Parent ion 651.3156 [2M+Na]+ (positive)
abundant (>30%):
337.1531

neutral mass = 314.1630
formula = C18H22N2O3
fragments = 337.1531 C18H22N2NaO3+
instrument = Bruker timsTOF Pro 2
collision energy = 60 eV
ccs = 246.1
